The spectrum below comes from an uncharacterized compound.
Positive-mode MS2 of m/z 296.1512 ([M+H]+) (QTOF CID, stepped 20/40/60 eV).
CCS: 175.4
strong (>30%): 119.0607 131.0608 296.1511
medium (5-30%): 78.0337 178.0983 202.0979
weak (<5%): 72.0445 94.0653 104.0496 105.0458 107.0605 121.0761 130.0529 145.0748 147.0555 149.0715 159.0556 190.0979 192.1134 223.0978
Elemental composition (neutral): C16H17N5O
Give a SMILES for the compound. CN(C)C(=O)c1ccnc(NCc2cnc3ccccn23)c1
